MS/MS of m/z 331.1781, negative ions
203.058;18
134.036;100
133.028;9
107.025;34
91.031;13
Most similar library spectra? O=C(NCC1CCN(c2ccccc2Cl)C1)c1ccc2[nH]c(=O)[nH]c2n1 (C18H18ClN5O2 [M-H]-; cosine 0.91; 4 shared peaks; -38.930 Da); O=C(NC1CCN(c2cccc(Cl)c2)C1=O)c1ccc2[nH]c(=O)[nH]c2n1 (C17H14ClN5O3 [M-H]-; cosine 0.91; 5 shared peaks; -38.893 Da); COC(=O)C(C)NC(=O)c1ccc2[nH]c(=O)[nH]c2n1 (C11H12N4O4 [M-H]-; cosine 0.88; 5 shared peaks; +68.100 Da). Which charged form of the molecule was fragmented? [M-H]-. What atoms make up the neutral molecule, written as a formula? C17H24N4O3. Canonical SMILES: CCC(CC)C1CC(NC(=O)c2ccc3[nH]c(=O)[nH]c3n2)CCO1. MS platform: Bruker timsTOF Pro 2. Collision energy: 60 eV. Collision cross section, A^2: 190.8.
